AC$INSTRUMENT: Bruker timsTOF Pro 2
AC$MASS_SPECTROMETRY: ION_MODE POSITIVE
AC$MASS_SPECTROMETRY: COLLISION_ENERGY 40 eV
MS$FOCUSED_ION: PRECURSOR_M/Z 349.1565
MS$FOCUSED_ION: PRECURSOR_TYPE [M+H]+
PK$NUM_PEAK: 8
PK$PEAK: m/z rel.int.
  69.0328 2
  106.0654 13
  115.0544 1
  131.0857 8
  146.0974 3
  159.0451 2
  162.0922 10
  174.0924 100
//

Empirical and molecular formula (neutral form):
C21H20N2O3
Name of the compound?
N-{[4-(2-oxopyrrolidin-1-yl)phenyl]methyl}-2H-chromene-3-carboxamide
Resolved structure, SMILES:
O=C(NCc1ccc(N2CCCC2=O)cc1)C1=Cc2ccccc2OC1
